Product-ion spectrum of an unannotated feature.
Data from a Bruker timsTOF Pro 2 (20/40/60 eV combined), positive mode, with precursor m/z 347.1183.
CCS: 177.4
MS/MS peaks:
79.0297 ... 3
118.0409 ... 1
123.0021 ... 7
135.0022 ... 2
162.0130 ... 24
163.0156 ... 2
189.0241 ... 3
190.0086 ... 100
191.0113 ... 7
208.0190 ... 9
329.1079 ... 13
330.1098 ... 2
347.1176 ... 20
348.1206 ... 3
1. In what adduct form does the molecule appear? [M+H]+
2. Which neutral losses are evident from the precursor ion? H2O (water) to 329.1079
3. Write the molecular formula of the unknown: C16H18N4O3S
4. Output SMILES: O=C(O)CCC1CCCCN1C(=O)c1csc(-c2ncccn2)n1
